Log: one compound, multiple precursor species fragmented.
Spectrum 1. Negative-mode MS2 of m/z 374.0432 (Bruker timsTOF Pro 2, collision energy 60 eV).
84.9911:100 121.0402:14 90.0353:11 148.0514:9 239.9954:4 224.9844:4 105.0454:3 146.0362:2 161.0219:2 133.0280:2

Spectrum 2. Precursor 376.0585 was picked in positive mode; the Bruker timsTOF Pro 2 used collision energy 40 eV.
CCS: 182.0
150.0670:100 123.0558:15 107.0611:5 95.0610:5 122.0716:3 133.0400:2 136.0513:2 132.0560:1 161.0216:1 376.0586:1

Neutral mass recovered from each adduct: 375.0505 from 374.0432 as [M-H]-, 375.0512 from 376.0585 as [M+H]+.
1. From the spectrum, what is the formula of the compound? C14H12F3N3O4S
2. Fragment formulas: from the [M+H]+ precursor, 123.0558 C6H7N2O+
3. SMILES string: O=c1[nH]cnc2c1CCN(S(=O)(=O)c1cccc(OC(F)(F)F)c1)C2
